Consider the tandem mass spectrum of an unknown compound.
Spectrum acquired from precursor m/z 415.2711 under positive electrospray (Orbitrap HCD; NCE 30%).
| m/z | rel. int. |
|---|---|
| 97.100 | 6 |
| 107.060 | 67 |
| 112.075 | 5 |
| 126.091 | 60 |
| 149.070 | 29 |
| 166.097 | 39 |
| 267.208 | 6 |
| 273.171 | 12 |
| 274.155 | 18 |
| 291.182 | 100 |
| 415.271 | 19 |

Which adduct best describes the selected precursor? [M+H]+
State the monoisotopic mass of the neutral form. 414.2631
State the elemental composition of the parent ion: C23H35N4O3+
Annotation, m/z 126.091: C7H12NO+
Which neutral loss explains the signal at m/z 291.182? C8H12O
Formula: C23H34N4O3
Elucidated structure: c1cc(NC(C)=O)ncc1CNC(=O)C1CCC(NC(=O)CC2CCCCC2)CC1
